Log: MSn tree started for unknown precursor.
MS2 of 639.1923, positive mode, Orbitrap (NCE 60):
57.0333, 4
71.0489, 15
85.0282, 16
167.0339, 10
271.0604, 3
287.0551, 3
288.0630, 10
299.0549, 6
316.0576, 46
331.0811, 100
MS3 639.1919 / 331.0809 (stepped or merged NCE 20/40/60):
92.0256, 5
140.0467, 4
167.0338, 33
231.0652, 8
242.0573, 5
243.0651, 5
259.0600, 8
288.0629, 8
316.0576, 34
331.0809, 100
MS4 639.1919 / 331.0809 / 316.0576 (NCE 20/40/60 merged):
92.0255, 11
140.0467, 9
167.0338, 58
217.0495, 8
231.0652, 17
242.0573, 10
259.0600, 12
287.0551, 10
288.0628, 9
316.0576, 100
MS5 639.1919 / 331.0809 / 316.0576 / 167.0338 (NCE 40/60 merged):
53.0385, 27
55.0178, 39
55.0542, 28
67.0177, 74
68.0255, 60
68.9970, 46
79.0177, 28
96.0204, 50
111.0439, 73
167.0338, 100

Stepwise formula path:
C29H35O16+, minus C12H20O9 gives C17H15O7+, minus CH3 gives C16H12O7+, minus C8H5O3 gives C8H7O4+
{"adduct": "[M+H]+", "formula": "C29H34O16", "class": "Phenylpropanoids and polyketides > Flavonoids", "smiles": "COc1cc(O)c2c(=O)c(OC3OC(COC4OC(C)C(O)C(O)C4O)C(O)C(O)C3O)c(-c3ccc(OC)c(O)c3)oc2c1", "name": "Ombuoside"}
